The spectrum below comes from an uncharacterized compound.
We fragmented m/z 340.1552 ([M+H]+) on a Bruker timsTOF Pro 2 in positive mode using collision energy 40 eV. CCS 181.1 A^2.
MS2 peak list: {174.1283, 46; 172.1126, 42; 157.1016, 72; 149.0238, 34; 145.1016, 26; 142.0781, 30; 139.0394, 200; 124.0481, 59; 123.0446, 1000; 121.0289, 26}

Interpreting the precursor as [M+H]+ gives M = 340.1552 - 1.0073, i.e. 339.1479 Da.
Only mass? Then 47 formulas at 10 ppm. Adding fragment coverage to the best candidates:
C17H22FNO5 -0.8 ppm, 96%
C20H21NO4 +2.6 ppm, 96%
C10H19F2N7O4 +3.7 ppm, 96%
Parsimony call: C20H21NO4 (+2.6 ppm, RDBE 11) beats C17H22FNO5, which covers the fragments equally but needs more heteroatom kinds.
Reading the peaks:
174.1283 C12H16N+, loss of C8H6O4
172.1126 C12H14N+, loss of C8H8O4
157.1016 C12H13+, loss of C8H9NO4
149.0238 C8H5O3+, loss of C12H17NO
139.0394 C7H7O3+, loss of C13H15NO
123.0446 C7H7O2+, loss of C13H15NO2
Suggested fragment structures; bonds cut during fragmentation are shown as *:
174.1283 *N1Cc2cccc3c2C(CCC3)C1
172.1126 *N1Cc2cccc3c2C(CCC3)C1
157.1016 *Cc1cccc2c1C(C*)CCC2
149.0238 *C(=O)Cc1occ(C)c1C(*)=O
So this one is 2-(3-{3-azatricyclo[7.3.1.0,5,13]trideca-1(13),9,11-triene-3-carbonyl}-4-methylfuran-2-yl)acetic acid, C20H21NO4, with SMILES Cc1coc(CC(=O)O)c1C(=O)N1Cc2cccc3c2C(CCC3)C1.
